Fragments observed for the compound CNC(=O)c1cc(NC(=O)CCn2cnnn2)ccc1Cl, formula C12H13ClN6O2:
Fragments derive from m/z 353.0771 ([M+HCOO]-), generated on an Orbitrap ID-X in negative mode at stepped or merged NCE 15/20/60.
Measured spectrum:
41.998 2 CNO-
69.020 52 CHN4-
126.011 2
147.056 18
183.032 28 C8H8ClN2O-
225.043 6 C10H10ClN2O2-
279.064 34
307.071 100 C12H12ClN6O2-
